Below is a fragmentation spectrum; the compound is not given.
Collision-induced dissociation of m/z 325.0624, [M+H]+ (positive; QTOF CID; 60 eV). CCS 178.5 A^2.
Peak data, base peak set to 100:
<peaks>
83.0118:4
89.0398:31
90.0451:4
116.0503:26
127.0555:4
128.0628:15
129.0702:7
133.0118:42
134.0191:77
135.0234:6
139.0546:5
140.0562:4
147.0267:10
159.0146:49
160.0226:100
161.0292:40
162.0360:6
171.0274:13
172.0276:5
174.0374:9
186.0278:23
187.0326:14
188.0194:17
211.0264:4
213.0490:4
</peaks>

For [M+H]+ the neutral molecule weighs 325.0624 - 1.0073 = 324.0551.
Of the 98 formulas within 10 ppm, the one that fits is C15H11F3N2OS (+2.2 ppm, RDBE 10).
What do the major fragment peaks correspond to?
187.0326 C10H7N2S+, loss of C5H5F3O
83.0118 C2H2F3+, loss of C13H10N2OS
Product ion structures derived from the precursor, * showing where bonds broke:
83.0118 *CC(F)(F)F
What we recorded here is N-(prop-2-yn-1-yl)-4-(1,3-thiazol-4-yl)-N-(2,2,2-trifluoroethyl)benzamide, with formula C15H11F3N2OS and SMILES C(N(CC#C)C(=O)c1ccc(-c2cscn2)cc1)C(F)(F)F.
